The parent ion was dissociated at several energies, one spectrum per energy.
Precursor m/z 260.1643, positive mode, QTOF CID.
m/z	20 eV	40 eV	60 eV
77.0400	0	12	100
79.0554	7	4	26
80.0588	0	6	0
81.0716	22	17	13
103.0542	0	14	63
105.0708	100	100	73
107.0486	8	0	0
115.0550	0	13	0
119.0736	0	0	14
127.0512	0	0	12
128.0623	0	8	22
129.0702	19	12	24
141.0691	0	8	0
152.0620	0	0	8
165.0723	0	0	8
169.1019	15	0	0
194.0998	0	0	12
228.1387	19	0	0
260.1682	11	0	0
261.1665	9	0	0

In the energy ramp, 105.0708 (C8H9+) starts as the base peak and 77.0400 (C6H5+) ends as it.
Which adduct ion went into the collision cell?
[M+H]+
What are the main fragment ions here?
228.1387 C15H18NO+, 119.0736 C8H9N+, 115.0550 C9H7+, 105.0708 C8H9+, 103.0542 C8H7+, 81.0716 C6H9+, 79.0554 C6H7+, 77.0400 C6H5+
Molecular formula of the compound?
C16H21NO2
Candidate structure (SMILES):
COCc1cccc(CNC(=O)CC2C=CCC2)c1
